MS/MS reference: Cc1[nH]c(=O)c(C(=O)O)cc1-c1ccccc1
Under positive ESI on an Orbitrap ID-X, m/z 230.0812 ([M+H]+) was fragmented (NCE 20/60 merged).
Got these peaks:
high (> 30 %): 129.0698, 230.0812 [C13H12NO3+] | mid (5–30 %): 115.0542, 128.0621, 130.0777 | low (≤ 5 %): 145.0649, 156.0808 [C11H10N+], 212.0709 [C13H10NO2+]
